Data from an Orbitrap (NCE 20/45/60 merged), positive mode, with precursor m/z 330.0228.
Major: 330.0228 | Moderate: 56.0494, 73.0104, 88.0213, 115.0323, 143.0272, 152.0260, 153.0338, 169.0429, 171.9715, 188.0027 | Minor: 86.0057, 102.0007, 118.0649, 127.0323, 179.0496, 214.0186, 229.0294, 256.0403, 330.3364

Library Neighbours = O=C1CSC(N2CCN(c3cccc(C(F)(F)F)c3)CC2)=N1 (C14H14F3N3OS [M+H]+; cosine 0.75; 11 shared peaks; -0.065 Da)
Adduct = [M+H]+
Candidate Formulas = C13H13Cl2N3OS (-0.3 ppm), C9H16NO6PS2 (-0.4 ppm), C10H8ClN5O6 (-2.4 ppm); 45 CHNOPSFCl formulas within 5 ppm
Formula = C13H13Cl2N3OS
Fragments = 188.0027 C8H8Cl2N+; 169.0429 C7H9N2OS+; 152.0260 C8H7ClN+; 143.0272 C5H7N2OS+; 115.0323 C4H7N2S+
Smiles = O=C1CSC(N2CCN(c3ccc(Cl)c(Cl)c3)CC2)=N1
